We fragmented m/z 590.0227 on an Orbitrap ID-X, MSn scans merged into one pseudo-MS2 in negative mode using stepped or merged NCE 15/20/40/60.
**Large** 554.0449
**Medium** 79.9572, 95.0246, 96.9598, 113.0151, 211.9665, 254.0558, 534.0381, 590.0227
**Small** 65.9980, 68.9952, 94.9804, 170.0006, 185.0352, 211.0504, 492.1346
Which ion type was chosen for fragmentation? [M+Cl]-. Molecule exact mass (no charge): 555.0551. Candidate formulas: C21H23Cl2F3N3O3PS (+1.1 ppm), C23H14F5N3O6S (+1.7 ppm), C15H19ClF5N7O4S2 (-2.8 ppm), C18H15ClF5N7O4S (+3.3 ppm), C22H17Cl2F6N3O3 (-3.3 ppm); 367 CHNOPSFCl formulas within 5 ppm. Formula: C22H17Cl2F6N3O3. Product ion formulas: 95.0246 C4H3N2O-; 68.9952 CF3-; 65.9980 C3NO-. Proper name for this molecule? Fluralaner. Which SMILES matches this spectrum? C(F)(F)(F)C1(c2cc(Cl)cc(Cl)c2)CC(c2ccc(C(=O)NCC(=O)NCC(F)(F)F)c(C)c2)=NO1.
